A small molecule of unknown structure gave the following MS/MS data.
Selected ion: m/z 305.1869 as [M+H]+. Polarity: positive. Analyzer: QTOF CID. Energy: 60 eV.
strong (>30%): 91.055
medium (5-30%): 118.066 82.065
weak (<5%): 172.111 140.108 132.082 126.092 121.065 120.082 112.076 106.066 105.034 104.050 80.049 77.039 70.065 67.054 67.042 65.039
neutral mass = 304.1787
formula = C17H24N2O3
smiles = O=C(CC)NC1CCN(C(=O)C(OC)c2ccccc2)CC1
name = N-{1-[(2R)-2-methoxy-2-phenylacetyl]piperidin-4-yl}propanamide
